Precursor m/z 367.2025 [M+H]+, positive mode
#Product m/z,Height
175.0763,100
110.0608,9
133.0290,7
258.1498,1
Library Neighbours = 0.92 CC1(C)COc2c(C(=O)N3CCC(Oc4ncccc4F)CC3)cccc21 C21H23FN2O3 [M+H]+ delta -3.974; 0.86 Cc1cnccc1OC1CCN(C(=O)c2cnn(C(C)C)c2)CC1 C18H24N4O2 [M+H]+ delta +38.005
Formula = C22H26N2O3
Fragments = 175.0763 C11H11O2+; 133.0290 C8H5O2+; 110.0608 C6H8NO+
Smiles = Cc1cnccc1OC1CCN(C(=O)c2cccc3c2OCC3(C)C)CC1
Name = 4-{[1-(3,3-dimethyl-2,3-dihydro-1-benzofuran-7-carbonyl)piperidin-4-yl]oxy}-3-methylpyridine
Instrument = Bruker timsTOF Pro 2
Collision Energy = 40 eV
Ccs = 200.2
